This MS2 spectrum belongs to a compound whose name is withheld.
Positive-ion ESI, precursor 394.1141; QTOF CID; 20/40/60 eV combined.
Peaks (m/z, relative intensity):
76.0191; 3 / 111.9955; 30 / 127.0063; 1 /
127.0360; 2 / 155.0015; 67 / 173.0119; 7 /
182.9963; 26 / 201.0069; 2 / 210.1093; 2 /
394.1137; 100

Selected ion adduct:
[M+H]+
Which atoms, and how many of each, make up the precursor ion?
C19H19ClF2N3O2+
Which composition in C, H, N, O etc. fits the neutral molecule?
C19H18ClF2N3O2
Ring/double-bond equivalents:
11
Translate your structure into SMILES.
NC(=O)c1cnc(C(=O)N2CCC(Cc3ccc(F)c(F)c3)CC2)c(Cl)c1
Substance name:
5-chloro-6-{4-[(3,4-difluorophenyl)methyl]piperidine-1-carbonyl}pyridine-3-carboxamide
